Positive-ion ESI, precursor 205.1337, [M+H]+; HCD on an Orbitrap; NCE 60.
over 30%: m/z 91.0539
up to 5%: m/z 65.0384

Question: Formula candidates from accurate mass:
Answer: C12H16N2O (+0.8 ppm), C9H17FN2O2 (-4.8 ppm)
Question: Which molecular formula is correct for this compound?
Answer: C12H16N2O
Question: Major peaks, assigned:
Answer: 91.0539 C7H7+; 65.0384 C5H5+
Question: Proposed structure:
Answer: NCC1CC(=O)N(Cc2ccccc2)C1
Question: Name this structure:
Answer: Nebracetam
